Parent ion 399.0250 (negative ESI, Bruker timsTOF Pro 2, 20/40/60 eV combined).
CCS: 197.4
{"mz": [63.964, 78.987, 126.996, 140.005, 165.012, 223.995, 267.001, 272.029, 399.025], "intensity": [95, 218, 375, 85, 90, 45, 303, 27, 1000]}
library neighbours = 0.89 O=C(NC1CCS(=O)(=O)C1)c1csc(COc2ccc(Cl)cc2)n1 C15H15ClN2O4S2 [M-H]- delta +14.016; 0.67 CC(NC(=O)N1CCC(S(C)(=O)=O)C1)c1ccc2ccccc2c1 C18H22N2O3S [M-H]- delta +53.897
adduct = [M-H]-
formula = C16H17ClN2O4S2
smiles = CC1(NC(=O)c2csc(COc3ccc(Cl)cc3)n2)CCS(=O)(=O)C1
